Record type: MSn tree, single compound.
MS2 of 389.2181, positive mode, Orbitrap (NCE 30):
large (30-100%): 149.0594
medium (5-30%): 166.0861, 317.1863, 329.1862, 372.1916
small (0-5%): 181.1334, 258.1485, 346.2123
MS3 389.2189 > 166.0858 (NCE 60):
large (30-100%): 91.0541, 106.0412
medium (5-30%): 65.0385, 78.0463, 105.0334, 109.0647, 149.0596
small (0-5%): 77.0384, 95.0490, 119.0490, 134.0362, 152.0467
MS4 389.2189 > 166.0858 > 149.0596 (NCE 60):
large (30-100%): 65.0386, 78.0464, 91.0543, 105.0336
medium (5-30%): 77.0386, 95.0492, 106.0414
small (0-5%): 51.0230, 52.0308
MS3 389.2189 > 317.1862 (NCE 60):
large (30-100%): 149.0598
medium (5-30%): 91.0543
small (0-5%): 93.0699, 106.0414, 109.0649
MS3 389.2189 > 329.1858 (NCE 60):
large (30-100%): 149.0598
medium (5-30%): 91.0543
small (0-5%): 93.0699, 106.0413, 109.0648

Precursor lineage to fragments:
C20H29N4O4+ -(C11H17N3O2)-> C9H12NO2+ -(H3N)-> C9H9O2+
C20H29N4O4+ -(C2H4N2O)-> C18H25N2O3+
C20H29N4O4+ -(CH4N2O)-> C19H25N2O3+
adduct: [M+H]+
formula: C20H28N4O4
smiles: COc1cc(C)ccc1C(=O)N1CCC2(NC(=O)CCNC(N)=O)CCCC12
name: 3-(carbamoylamino)-N-[1-(2-methoxy-4-methylbenzoyl)-octahydrocyclopenta[b]pyrrol-3a-yl]propanamide
